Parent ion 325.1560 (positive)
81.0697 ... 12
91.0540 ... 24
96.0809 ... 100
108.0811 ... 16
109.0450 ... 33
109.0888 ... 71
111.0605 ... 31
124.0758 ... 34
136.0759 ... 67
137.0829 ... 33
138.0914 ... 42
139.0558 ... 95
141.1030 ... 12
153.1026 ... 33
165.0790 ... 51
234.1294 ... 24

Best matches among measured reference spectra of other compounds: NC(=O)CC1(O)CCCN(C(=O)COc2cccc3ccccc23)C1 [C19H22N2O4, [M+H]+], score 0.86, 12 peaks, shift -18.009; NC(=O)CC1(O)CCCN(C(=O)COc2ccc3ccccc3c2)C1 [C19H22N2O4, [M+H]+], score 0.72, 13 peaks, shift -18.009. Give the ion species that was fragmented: [M+H]+. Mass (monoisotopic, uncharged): 324.1485. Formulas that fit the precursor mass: C16H21FN2O4 (+0.6 ppm), C10H22FN6O3P (+3.8 ppm), C13H21N6O2P (+7.3 ppm), C9H24N8OS2 (-8.4 ppm); 41 CHNOPSFCl formulas within 10 ppm. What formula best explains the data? C16H21FN2O4. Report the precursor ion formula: C16H22FN2O4+. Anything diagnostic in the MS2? 109.0450 = fluorobenzyl. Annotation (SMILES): Cc1ccc(F)c(OCC(=O)N2CCCC(O)(CC(N)=O)C2)c1. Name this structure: 2-{1-[2-(2-fluoro-5-methylphenoxy)acetyl]-3-hydroxypiperidin-3-yl}acetamide. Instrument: Bruker timsTOF Pro 2. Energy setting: 40 eV. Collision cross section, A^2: 173.5.
